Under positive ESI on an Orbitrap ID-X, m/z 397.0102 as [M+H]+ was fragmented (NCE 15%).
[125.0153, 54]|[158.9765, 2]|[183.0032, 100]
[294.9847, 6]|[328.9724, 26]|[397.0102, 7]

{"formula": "C18H15Cl3N2S", "fragments": "328.9724 C15H12Cl3S+, 183.0032 C9H8ClS+, 125.0153 C7H6Cl+", "class": "Benzenoids > Benzene and substituted derivatives > Halobenzenes", "groups": "thioether, benzene ring, imidazole, aryl chloride", "smiles": "S(Cc1ccc(Cl)cc1)C(Cn1ccnc1)c1ccc(Cl)cc1Cl", "name": "sulconazole"}
